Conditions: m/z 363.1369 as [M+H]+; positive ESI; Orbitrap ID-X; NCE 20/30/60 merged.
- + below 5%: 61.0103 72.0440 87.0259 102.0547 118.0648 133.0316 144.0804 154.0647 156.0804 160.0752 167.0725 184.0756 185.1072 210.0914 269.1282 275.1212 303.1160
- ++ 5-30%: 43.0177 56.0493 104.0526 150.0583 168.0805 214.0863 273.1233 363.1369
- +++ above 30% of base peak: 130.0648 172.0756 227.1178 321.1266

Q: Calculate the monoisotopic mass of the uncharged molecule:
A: 362.1300
Q: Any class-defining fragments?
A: 130.0648 = indolylmethyl (quinolinium)
Q: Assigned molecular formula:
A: C18H22N2O4S
Q: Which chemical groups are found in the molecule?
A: carboxylic acid, amide, ketone, thioether, benzene ring, indole
Q: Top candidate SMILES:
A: CSCCC(NC(=O)CCn1cc(C(C)=O)c2ccccc21)C(=O)O
Q: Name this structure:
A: (2S)-2-[3-(3-acetylindol-1-yl)propanoylamino]-4-methylsulfanylbutanoic acid
